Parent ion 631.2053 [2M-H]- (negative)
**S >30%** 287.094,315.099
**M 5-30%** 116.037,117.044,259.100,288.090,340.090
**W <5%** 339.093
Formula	C17H12N6O
Name	N-(quinolin-3-yl)-3-(1H-1,2,3,4-tetrazol-1-yl)benzamide
Smiles	O=C(Nc1cnc2ccccc2c1)c1cccc(-n2cnnn2)c1
Instrument	Bruker timsTOF Pro 2
Collision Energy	40 eV
Ccs	236.2
